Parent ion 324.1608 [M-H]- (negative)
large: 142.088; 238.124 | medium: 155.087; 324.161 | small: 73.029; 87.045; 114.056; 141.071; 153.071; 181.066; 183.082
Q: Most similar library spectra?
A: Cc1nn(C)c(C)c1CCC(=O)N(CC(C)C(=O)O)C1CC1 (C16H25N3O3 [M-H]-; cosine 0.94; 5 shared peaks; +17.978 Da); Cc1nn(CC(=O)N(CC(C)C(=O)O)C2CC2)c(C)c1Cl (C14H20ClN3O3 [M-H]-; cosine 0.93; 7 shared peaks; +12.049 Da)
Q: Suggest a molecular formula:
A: C20H23NO3
Q: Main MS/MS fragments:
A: 238.124 C16H16NO-, 155.087 C12H11-, 142.088 C7H12NO2-
Q: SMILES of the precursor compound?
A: CC(CN(C(=O)CCc1ccc2ccccc2c1)C1CC1)C(=O)O
Q: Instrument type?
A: Bruker timsTOF Pro 2
Q: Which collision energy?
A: 20/40/60 eV combined
Q: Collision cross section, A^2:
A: 182.9
